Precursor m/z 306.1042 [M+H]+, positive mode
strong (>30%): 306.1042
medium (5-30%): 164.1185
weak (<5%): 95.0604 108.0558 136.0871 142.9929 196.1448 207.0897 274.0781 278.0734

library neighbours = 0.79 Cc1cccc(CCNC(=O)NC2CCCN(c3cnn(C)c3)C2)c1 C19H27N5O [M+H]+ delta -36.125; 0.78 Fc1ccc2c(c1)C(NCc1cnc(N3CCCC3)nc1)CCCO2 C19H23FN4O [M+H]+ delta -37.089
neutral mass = 305.0963
formula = C11H20N3O3PS
precursor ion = C11H21N3O3PS+
neutral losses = C2H4 (ethylene) to 278.0734
rdbe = 4
class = Organic acids and derivatives > Organic thiophosphoric acids and derivatives > Thiophosphoric acid esters
name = Pirimiphos-methyl
smiles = CCN(CC)c1nc(C)cc(OP(=S)(OC)OC)n1
instrument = Orbitrap ID-X
collision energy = 20% (normalized)
